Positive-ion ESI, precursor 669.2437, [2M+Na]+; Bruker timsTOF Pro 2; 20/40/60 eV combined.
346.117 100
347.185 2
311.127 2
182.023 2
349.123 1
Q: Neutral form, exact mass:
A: 323.1270
Q: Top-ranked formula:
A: C18H17N3O3
Q: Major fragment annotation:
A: 346.117 C18H17N3NaO3+
Q: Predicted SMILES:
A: Cc1noc(C)c1COc1cccc(C(=O)Nc2ccccn2)c1
